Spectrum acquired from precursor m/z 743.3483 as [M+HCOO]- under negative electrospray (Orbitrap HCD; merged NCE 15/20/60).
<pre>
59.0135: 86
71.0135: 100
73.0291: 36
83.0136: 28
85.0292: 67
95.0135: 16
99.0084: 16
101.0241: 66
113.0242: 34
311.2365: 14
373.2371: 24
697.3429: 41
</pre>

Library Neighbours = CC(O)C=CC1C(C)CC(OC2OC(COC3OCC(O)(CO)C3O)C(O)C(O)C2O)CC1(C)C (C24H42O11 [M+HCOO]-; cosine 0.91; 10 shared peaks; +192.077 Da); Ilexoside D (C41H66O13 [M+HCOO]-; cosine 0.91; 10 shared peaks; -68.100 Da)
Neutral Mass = 698.3514
Formula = C35H54O14
Precursor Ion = C36H55O16-
Fragments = 697.3429 C35H53O14-; 101.0241 C4H5O3-; 85.0292 C4H5O2-; 71.0135 C3H3O2-; 59.0135 C2H3O2-
Class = Steroids and steroid derivatives / Steroidal glycosides
Smiles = CC12CCC(OC3OC(CO)C(O)C(OC4OC(CO)C(O)C(O)C4O)C3O)CC1CCC1C2CCC2(C)C(=C3COC(=O)C3)CCC12O
